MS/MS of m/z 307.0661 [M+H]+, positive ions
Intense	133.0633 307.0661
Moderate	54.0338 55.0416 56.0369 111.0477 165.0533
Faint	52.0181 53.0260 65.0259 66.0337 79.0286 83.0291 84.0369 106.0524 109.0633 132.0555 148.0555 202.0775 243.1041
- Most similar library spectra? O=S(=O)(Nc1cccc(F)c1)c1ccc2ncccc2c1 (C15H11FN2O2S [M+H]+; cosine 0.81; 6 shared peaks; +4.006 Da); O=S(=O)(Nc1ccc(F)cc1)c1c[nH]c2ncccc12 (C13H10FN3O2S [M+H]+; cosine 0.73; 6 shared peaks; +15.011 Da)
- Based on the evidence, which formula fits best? C13H11FN4O2S
- Write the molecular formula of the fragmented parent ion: C13H12FN4O2S+
- SMILES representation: Cc1nnc2ccc(S(=O)(=O)Nc3ccc(F)cc3)cn12
- Which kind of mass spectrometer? Orbitrap ID-X, MSn scans merged into one pseudo-MS2
- Energy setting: merged NCE 20/40/45/60
